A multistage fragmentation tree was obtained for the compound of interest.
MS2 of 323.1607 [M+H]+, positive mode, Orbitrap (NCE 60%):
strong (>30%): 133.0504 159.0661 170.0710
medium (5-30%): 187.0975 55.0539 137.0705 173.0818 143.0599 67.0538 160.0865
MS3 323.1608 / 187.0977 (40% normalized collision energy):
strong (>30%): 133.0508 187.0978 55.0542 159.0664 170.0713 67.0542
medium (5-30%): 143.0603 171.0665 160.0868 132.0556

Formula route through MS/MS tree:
C17H19N6O+, minus C7H8N2O gives C10H11N4+
{"formula": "C17H18N6O", "smiles": "N#Cc1nccnc1N1CCC(COc2ccc(C3CC3)nn2)C1"}
